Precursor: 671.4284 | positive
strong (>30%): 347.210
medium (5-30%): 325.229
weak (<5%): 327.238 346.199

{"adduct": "[2M+Na]+", "neutral_mass": "324.2202", "formula": "C21H28N2O", "fragments": "347.210 C21H28N2NaO+", "instrument": "Bruker timsTOF Pro 2", "collision_energy": "20 eV", "ccs": "268.7"}
